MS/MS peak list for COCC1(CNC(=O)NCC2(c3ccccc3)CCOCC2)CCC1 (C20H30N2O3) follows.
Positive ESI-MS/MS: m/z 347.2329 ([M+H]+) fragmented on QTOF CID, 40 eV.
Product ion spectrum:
77.039 2 C6H5+
79.054 15 C6H7+
81.070 61 C6H9+
88.040 4
91.055 53 C7H7+
98.097 11 C6H12N+
105.034 3 C7H5O+
105.071 2 C8H9+
113.097 3 C7H13O+
115.055 7 C9H7+
117.070 3 C9H9+
128.063 5 C10H8+
129.070 100 C10H9+
130.123 13 C7H16NO+
131.086 25 C10H11+
142.078 11 C11H10+
145.102 7 C11H13+
157.102 49 C12H13+
175.113 3 C12H15O+
218.118 10 C13H16NO2+
